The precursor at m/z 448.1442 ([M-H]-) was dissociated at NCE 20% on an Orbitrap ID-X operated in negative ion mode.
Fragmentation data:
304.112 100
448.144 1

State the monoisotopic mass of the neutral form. 449.1522. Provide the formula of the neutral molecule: C23H23N5O3S. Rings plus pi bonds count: 15. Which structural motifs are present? nitrile; sulfonamide; urea; benzene ring. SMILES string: CC1=C(c2ccccc2)S(=O)(=O)N=C1N1CCCN(C(=O)Nc2cccc(C#N)c2)CC1. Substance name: N-(3-CYANOPHENYL)-4-(4-METHYL-1,1-DIOXIDO-5-PHENYL-3-ISOTHIAZOLYL)-1,4-DIAZEPANE-1-CARBOXAMIDE.
